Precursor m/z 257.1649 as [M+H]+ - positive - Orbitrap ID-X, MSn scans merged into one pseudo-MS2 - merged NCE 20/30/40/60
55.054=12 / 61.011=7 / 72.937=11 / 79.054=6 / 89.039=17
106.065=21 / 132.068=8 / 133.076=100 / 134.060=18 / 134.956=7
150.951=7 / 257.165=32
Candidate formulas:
C16H20N2O (+0.2 ppm), C8H22ClFN6 (-0.9 ppm), C6H18F2N8O (+1.8 ppm); 4 CHNOPSFCl formulas within 5 ppm
Which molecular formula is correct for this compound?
C16H20N2O
Annotation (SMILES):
[nH]1ccc2c(NC(=O)CC3CCCCC3)cccc12
